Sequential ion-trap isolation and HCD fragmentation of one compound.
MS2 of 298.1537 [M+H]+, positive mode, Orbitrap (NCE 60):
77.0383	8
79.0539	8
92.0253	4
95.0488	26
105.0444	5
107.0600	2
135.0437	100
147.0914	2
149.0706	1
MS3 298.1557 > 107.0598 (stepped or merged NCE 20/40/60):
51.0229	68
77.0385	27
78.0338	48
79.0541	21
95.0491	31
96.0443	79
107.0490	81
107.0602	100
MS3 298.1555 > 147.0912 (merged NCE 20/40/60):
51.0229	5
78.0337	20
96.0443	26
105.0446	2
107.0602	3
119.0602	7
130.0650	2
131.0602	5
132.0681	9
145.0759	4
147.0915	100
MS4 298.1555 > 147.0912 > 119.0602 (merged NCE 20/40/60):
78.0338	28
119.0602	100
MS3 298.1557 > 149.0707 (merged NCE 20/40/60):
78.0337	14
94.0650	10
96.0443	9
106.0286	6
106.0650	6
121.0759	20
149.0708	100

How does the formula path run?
C17H20N3O2+ -(C11H13NO2)-> C6H7N2+
C17H20N3O2+ -(C8H9NO2)-> C9H11N2+ -(C2H4)-> C7H7N2+
1. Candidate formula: C17H19N3O2
2. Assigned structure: c1(C(=O)NC2CCN(c3ccccn3)C2)ccccc1OC
3. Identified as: 2-methoxy-N-[1-(pyridin-2-yl)pyrrolidin-3-yl]benzamide
